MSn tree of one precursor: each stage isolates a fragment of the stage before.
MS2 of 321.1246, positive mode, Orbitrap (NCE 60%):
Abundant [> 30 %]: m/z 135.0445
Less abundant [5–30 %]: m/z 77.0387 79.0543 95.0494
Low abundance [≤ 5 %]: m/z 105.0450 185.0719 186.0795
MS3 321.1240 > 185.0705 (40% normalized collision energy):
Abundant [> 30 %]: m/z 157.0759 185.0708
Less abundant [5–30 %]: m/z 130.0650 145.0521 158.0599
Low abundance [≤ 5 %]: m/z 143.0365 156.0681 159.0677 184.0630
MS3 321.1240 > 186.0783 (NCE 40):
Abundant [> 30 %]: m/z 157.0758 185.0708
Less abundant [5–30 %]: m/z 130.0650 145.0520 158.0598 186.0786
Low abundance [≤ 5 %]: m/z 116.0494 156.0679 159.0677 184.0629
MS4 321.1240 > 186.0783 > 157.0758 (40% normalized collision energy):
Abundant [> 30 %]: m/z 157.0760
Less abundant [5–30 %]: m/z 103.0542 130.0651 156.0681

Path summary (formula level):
C19H17N2O3+ -(C8H8O2)-> C11H9N2O+
C19H17N2O3+ -(C8H7O2)-> C11H10N2O+ -(CHO)-> C10H9N2+
How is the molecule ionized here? [M+H]+. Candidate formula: C19H16N2O3. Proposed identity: 1-(2-methoxybenzoyl)-2,3-dihydroimidazo[1,2-b]isoquinolin-5(1H)-one. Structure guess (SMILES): COc1ccccc1C(=O)N1CCn2c1cc1ccccc1c2=O.
